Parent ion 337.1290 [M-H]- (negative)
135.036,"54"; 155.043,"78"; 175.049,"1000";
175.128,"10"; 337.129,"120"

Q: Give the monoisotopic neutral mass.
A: 338.1354
Q: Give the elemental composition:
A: C16H17F3N4O
Q: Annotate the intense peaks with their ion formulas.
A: 175.049 C7H6F3N2-; 155.043 C7H5F2N2-; 135.036 C7H4FN2-
Q: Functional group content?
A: urea; pyridine; trifluoromethyl
Q: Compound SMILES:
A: Cc1cc(NC(=O)NCCc2cccnc2C)cnc1C(F)(F)F
Q: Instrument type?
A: Bruker timsTOF Pro 2
Q: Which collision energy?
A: 20 eV
Q: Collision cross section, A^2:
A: 181.4
